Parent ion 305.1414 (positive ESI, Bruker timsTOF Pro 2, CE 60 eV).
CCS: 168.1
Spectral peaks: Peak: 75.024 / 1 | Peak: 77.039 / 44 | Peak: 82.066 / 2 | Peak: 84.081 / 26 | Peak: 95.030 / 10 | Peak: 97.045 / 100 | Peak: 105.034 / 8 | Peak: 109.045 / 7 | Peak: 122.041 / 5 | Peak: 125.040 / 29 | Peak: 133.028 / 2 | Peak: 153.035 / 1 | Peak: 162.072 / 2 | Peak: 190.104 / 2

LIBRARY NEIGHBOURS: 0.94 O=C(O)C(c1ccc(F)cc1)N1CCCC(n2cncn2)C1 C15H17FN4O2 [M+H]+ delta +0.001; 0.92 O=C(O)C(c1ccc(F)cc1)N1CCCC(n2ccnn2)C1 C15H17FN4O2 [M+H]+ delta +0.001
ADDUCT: [M+H]+
FORMULA: C15H17FN4O2
FRAGMENTS: 125.040 C7H6FO+, 122.041 C7H5FN+, 109.045 C7H6F+, 105.034 C7H5O+, 97.045 C6H6F+, 95.030 C6H4F+, 84.081 C5H10N+
DIAGNOSTIC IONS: 109.045 = fluorobenzyl, 84.081 = tetrahydropyridinium (piperidine type)
SMILES: O=C(O)C(c1ccccc1F)N1CCCC(n2cncn2)C1
